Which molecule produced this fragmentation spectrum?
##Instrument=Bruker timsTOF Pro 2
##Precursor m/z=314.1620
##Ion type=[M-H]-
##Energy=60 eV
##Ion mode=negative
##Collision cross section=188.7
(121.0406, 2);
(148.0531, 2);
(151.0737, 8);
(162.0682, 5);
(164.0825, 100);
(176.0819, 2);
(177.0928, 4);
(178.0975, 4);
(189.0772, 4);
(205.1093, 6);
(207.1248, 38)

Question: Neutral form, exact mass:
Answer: 315.1695
Question: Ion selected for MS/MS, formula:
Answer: C16H20N5O2-
Question: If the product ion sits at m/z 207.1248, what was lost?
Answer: C6H5NO
Question: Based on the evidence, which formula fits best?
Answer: C16H21N5O2
Question: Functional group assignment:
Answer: amide, phenol, aniline nitrogen, pyrrolidine, pyrimidine
Question: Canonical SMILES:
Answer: c1(O)cc(C2CCN(C(=O)c3[nH]ccc3C)C2)nc(N(C)C)n1
Question: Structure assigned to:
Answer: 2-(dimethylamino)-6-[1-(3-methyl-1H-pyrrole-2-carbonyl)pyrrolidin-3-yl]pyrimidin-4-ol
